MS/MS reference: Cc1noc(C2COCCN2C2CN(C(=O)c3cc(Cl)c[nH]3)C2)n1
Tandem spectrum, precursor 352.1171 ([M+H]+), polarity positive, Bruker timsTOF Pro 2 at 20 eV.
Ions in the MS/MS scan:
peak_mz	INTENSITY
100.0757	5.0
127.9895	3.7
167.0821	4.8
184.1084	11.7
208.1087	9.3
226.0381	76.7
268.0858	8.3
311.0910	100.0
352.1180	25.4
CCS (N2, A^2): 183.3
